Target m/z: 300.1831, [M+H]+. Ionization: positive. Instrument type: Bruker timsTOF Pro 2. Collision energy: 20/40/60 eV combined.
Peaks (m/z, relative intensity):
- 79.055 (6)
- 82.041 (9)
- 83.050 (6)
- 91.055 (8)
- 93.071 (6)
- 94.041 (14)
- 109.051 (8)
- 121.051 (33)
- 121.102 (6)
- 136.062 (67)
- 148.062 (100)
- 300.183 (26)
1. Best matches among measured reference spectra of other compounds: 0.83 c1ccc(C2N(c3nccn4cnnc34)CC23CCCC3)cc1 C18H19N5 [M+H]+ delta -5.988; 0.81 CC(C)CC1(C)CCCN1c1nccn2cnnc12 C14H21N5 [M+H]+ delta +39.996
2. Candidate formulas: C14H26N3O2P (-1.5 ppm), C16H21N5O (+4.1 ppm), C8H25N7O3S (+6.2 ppm), C15H25NO5 (+8.5 ppm); 15 CHNOPSFCl formulas within 10 ppm
3. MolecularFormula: C16H21N5O
4. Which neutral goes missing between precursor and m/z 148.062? C10H16O
5. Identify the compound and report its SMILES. c1cn2cnnc2c(N2CC3(CCC3)C2C2CCOCC2)n1
